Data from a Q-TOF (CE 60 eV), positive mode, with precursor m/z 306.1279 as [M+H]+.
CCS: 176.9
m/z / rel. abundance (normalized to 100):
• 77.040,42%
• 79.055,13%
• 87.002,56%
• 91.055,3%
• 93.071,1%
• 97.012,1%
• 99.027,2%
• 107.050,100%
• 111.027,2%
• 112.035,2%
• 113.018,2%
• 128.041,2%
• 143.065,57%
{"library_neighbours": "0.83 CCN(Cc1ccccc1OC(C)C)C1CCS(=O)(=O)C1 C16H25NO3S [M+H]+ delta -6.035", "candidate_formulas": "C15H19N3O2S (+2.7 ppm), C9H19ClF3N5O (-7.9 ppm), C8H20FN3O8 (-9.2 ppm); 40 CHNOPSFCl formulas within 10 ppm", "formula": "C15H19N3O2S", "fragments": "143.065 C6H11N2S+; 107.050 C7H7O+; 87.002 C2H3N2S+; 79.055 C6H7+; 77.040 C6H5+", "diagnostic_ions": "91.055 = benzyl/tropylium; 77.040 = phenyl", "smiles": "c1(CC(=O)NCc2nnc(C(C)(C)C)s2)cccc(O)c1"}
